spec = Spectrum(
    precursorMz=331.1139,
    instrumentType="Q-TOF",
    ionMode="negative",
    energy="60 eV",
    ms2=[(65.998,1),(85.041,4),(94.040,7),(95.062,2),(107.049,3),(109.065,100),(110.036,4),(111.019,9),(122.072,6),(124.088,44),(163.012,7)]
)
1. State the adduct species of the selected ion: [M-H]-
2. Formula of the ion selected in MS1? C12H14F3N6O2-
3. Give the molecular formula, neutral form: C12H15F3N6O2
4. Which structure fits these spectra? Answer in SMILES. CCc1cc(NC(=O)NC(C)c2nc(C(F)(F)F)no2)n(C)n1
